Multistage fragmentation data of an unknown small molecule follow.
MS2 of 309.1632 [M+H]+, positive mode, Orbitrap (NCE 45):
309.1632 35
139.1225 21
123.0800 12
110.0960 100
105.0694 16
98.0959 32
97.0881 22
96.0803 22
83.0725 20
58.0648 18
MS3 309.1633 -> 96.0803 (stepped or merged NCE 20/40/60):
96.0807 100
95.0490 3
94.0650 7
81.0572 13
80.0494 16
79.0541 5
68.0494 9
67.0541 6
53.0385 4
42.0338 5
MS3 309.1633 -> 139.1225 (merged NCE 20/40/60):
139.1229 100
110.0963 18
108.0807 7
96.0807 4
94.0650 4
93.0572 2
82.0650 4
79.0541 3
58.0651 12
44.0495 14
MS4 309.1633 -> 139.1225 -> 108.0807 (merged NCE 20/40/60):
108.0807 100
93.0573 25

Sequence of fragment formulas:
C16H25N2O2S+ -(C10H15NO2S)-> C6H10N+
C16H25N2O2S+ -(C8H10O2S)-> C8H15N2+ -(CH5N)-> C7H10N+
FORMULA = C16H24N2O2S
SMILES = Cc1ccc(S(=O)(=O)N2CC3CCN(C)CC3C2)c(C)c1
